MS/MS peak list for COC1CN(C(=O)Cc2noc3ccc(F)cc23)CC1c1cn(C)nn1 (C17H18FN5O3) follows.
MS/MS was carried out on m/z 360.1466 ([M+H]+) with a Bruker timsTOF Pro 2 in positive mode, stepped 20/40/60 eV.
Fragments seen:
# >30%
360.1473, 183.1248
# 5-30%
178.0308, 151.0195, 150.0356, 126.0921, 122.0409, 108.0687, 107.0614, 95.0298, 94.0662, 82.0664
Ion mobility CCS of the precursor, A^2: 182.6
